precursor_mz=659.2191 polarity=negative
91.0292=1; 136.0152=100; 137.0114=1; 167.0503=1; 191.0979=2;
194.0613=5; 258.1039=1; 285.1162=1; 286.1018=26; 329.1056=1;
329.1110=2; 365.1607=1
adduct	[2M-H]-
neutral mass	330.1128
formula	C16H15FN4O3
precursor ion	C32H29F2N8O6-
fragments	136.0152 C5H2N3O2-
smiles	Cc1cc(C(=O)NCCn2cc(C#N)c(=O)[nH]c2=O)cc(C)c1F
instrument	Bruker timsTOF Pro 2
collision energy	60 eV
ccs	235.9
